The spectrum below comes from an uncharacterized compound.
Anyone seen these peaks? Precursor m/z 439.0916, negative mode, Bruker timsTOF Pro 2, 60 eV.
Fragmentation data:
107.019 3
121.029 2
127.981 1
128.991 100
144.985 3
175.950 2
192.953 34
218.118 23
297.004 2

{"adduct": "[M-H]-", "precursor_ion": "C20H21ClFN2O4S-", "fragments": "218.118 C13H16NO2-, 192.953 C6H3ClFO2S-, 128.991 C6H3ClF-", "formula": "C20H22ClFN2O4S", "groups": "amide, sulfonamide, benzene ring, morpholine, aryl fluoride, aryl chloride", "smiles": "CC1CN(C(=O)c2ccc(CNS(=O)(=O)c3ccc(F)c(Cl)c3)cc2)CC(C)O1"}
